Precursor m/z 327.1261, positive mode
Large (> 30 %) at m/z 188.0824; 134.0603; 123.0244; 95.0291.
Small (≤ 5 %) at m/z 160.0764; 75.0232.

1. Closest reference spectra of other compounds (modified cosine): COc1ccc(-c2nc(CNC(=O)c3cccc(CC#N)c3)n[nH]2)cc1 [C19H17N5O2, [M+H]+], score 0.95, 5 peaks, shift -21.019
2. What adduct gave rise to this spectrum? [M+H]+
3. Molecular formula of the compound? C17H15FN4O2
4. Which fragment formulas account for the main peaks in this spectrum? 134.0603 C8H8NO+; 123.0244 C7H4FO+; 95.0291 C6H4F+
5. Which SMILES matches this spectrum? COc1ccc(-c2nc(CNC(=O)c3cccc(F)c3)n[nH]2)cc1
6. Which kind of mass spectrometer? Bruker timsTOF Pro 2
7. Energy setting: 40 eV
8. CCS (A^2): 180.4
